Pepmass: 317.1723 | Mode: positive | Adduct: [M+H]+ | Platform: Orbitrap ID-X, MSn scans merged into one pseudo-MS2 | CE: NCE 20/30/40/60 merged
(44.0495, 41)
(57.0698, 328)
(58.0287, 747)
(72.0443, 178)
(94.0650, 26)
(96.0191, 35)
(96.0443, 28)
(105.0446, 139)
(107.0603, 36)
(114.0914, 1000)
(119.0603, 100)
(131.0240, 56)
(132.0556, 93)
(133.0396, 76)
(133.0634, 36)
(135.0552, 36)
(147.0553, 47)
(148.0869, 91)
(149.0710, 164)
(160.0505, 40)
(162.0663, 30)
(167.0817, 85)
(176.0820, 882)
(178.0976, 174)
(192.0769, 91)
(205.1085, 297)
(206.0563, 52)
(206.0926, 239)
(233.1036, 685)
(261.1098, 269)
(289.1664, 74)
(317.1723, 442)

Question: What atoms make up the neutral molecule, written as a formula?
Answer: C15H20N6O2
Question: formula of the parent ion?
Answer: C15H21N6O2+
Question: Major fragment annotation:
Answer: 261.1098 C11H13N6O2+; 176.0820 C9H10N3O+; 149.0710 C8H9N2O+; 119.0603 C7H7N2+; 105.0446 C6H5N2+; 72.0443 C3H6NO+; 58.0287 C2H4NO+; 57.0698 C4H9+
Question: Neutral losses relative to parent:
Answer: C4H8 (butene) to 261.1098
Question: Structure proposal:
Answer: CN(C)C(=O)c1ccnc(NC(=O)c2cn(C(C)(C)C)nn2)c1
